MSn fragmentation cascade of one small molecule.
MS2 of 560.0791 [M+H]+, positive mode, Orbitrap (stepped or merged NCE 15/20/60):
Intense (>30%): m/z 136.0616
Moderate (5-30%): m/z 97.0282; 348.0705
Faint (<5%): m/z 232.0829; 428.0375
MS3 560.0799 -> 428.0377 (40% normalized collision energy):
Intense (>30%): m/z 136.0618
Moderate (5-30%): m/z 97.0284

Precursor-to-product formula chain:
C15H24N5O14P2+ -(C5H8O4)-> C10H16N5O10P2+
1. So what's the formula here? C15H23N5O14P2
2. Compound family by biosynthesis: Carbohydrates > Nucleosides
3. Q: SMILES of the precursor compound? Nc1ncnc2c1ncn2C1OC(COP(=O)(O)OP(=O)(O)OCC(O)C(O)C(O)C=O)C(O)C1O
4. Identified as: Adenosine 5'-diphosphoribose
5. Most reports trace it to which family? Fabaceae
